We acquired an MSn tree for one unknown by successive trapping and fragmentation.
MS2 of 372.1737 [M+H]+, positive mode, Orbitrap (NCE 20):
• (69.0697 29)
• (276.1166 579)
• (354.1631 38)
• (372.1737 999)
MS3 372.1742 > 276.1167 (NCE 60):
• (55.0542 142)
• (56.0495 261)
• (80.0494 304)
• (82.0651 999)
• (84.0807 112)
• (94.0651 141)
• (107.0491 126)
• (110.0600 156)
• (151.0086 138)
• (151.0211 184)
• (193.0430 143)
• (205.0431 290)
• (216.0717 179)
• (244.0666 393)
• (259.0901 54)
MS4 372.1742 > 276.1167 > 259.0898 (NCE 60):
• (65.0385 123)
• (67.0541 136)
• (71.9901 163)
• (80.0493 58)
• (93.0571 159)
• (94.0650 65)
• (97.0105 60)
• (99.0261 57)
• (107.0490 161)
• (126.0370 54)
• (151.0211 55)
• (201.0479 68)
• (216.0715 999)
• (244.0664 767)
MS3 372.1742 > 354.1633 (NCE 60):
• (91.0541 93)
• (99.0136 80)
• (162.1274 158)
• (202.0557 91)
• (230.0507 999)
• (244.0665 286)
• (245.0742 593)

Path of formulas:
C20H26N3O2S+ -(C6H8O)-> C14H18N3OS+ -(H3N)-> C14H15N2OS+
C20H26N3O2S+ -(H2O)-> C20H24N3OS+
1. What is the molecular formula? C20H25N3O2S
2. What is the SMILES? COc1ccccc1-c1nnc(C2CCN(C(=O)C3CCCC3)CC2)s1
